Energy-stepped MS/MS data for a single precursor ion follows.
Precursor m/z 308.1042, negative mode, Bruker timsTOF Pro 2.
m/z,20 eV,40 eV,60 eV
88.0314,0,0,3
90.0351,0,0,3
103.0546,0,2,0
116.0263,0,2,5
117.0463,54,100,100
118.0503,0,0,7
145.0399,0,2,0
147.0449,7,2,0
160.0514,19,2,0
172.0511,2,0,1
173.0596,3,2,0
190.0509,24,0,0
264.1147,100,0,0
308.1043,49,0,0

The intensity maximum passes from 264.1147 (C16H14N3O-) at low energy to 117.0463 (C7H5N2-) at high energy.
ADDUCT	[M-H]-
FORMULA	C17H15N3O3
SMILES	O=C(NC(Cc1ccccc1)C(=O)O)c1n[nH]c2ccccc12
